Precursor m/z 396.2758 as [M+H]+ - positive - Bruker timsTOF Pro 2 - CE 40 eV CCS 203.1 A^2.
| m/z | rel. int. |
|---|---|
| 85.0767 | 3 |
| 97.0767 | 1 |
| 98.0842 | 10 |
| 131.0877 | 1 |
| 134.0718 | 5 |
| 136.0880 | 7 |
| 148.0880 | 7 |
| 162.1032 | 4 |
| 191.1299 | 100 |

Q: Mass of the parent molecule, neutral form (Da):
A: 395.2685
Q: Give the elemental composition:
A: C23H33N5O
Q: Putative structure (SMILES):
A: CN1CCN(c2ncc(CN(CCCO)C3CCCc4ccccc43)cn2)CC1
